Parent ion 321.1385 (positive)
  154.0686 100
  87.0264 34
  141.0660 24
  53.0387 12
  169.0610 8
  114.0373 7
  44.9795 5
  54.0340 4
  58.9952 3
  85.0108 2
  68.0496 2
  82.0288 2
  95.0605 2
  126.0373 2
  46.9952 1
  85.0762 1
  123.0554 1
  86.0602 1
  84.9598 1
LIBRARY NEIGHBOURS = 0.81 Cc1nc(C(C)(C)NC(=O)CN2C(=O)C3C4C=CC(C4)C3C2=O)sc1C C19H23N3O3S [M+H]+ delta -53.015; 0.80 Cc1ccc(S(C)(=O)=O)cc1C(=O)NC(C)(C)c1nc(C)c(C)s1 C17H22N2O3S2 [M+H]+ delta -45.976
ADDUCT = [M+H]+
NEUTRAL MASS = 320.1307
CANDIDATE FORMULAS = C10H23F2N2O5P (-0.1 ppm), C13H14F2N8 (+0.9 ppm), C10H23F3N4S2 (-1.2 ppm), C15H20N4O2S (+1.6 ppm), C10H21ClN8S (+4.3 ppm); 22 CHNOPSFCl formulas within 5 ppm
FORMULA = C15H20N4O2S
FRAGMENTS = 154.0686 C8H12NS+, 114.0373 C5H8NS+, 54.0340 C3H4N+
GROUPS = amide; thiazole
SMILES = Cc1nc(C(=O)NC(C)(C)c2nc(C)c(C)s2)c(=O)[nH]c1C
INSTRUMENT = Orbitrap ID-X
COLLISION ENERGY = 60% (normalized)
